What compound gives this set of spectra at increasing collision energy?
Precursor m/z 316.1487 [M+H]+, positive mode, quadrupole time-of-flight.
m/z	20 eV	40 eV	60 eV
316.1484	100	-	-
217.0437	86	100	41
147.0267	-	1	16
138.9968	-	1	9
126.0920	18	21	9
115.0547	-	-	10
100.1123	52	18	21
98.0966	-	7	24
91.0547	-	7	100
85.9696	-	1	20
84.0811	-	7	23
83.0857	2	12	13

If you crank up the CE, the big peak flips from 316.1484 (C17H22N3OS+) to 91.0547 (C7H7+).
Formula: C17H21N3OS
Smiles: CC1CCCN(C(=O)Nc2ncc(Cc3ccccc3)s2)C1
Name: N-(5-benzyl-1,3-thiazol-2-yl)-3-methylpiperidine-1-carboxamide
